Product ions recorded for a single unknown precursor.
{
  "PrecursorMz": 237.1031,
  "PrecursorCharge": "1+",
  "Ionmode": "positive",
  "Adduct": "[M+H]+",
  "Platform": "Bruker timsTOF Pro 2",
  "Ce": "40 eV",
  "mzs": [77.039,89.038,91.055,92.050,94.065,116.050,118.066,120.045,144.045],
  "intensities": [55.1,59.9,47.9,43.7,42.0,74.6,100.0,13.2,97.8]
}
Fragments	144.045 C9H6NO+; 118.066 C8H8N+; 116.050 C8H6N+
Diagnostic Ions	77.039 = phenyl
Formula	C15H12N2O
Smiles	O=C(Nc1ccccc1)c1cc2ccccc2[nH]1
Name	N-Phenyl-1H-indole-2-carboxamide
